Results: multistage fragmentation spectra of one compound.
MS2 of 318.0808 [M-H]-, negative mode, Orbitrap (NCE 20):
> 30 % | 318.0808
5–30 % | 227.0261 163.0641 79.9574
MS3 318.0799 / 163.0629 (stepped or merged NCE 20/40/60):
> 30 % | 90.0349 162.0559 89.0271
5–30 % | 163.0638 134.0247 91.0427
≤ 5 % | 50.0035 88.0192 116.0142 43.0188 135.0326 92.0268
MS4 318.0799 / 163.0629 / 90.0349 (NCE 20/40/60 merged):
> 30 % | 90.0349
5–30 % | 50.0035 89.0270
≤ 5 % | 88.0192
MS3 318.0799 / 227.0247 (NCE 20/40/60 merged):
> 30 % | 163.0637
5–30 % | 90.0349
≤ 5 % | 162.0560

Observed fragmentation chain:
C16H16NO4S-, minus C7H7O2S gives C9H9NO2-, minus C3H5O2 gives C6H4N-
C16H16NO4S-, minus C7H7 gives C9H9NO4S-
Question: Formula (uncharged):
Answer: C16H17NO4S
Question: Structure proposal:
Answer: CCOC(=O)c1cccc(NS(=O)(=O)Cc2ccccc2)c1
